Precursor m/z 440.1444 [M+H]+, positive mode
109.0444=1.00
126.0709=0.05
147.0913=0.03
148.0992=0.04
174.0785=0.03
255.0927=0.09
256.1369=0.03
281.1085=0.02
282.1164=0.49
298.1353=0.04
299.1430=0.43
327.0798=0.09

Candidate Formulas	C23H22FN3O3S (+1.2 ppm), C13H23FN7O7P (-2.1 ppm), C11H22F5N9S2 (+2.6 ppm), C16H26ClF4NO6 (-3.1 ppm); 115 CHNOPSFCl formulas within 5 ppm
Formula	C23H22FN3O3S
Fragments	327.0798 C17H15N2O3S+; 298.1353 C17H17FN3O+; 255.0927 C15H12FN2O+; 148.0992 C9H12N2+; 126.0709 C7H9FN+; 109.0444 C7H6F+
Rdbe	14
Smiles	O=C(NCc1ccc(F)cc1)Nc1ccc2c(c1)N(S(=O)(=O)c1ccccc1)CCC2
Instrument	Orbitrap ID-X
Collision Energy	NCE 30%
